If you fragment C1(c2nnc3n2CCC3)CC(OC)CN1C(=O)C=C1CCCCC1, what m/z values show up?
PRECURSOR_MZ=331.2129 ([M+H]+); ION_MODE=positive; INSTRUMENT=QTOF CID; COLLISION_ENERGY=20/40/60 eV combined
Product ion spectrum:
- >30%: 331.2138 [C18H27N4O2+]	110.0718 [C5H8N3+]	209.1408 [C10H17N4O+]	123.0811 [C8H11O+]
- 5-30%: 95.0859 [C7H11+]	100.0761 [C5H10NO+]
- <5%: 82.0400 [C3H4N3+]	79.0545 [C6H7+]
